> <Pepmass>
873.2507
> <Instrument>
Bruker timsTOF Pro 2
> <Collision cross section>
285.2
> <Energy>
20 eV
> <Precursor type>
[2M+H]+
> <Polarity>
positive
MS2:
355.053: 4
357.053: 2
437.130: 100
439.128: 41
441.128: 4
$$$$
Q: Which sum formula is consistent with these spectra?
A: C21H25ClN2O4S
